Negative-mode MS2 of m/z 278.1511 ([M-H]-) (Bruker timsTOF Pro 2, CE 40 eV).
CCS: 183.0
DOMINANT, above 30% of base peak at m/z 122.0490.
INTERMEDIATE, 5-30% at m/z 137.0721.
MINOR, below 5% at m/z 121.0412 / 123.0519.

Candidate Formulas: C14H21N3O3 (+0.3 ppm), C8H22N7O2P (+4.0 ppm), C12H26NO4P (-5.6 ppm), C14H24ClF2N (+6.6 ppm), C12H20F3N3O (+9.1 ppm); 12 CHNOPSFCl formulas within 10 ppm
Formula: C14H21N3O3
Fragments: 137.0721 C7H9N2O-, 122.0490 C6H6N2O-
Rdbe: 6
Groups: urea, pyridine
Smiles: Cc1cc(=O)n(C)cc1NC(=O)NC(C)C1CCCO1
Name: 1-(1,4-dimethyl-6-oxo-1,6-dihydropyridin-3-yl)-3-[1-(oxolan-2-yl)ethyl]urea
